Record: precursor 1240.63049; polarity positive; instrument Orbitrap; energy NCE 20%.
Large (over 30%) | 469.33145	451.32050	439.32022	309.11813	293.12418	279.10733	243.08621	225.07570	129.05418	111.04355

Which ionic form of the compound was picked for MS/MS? [M+NH4]+. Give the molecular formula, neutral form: C58H94O27. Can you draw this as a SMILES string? CC1OC(OC2C(O)COC(OC3C(C)OC(OC4C(OC(=O)C56CCC(C)(C)CC5C5=CCC7C8(C)CC(O)C(OC9OC(CO)C(O)C(O)C9O)C(C)(CO)C8C(O)CC7(C)C5(C)CC6)OCC(O)C4O)C(O)C3O)C2O)C(O)C(O)C1O. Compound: Mi-saponin A.
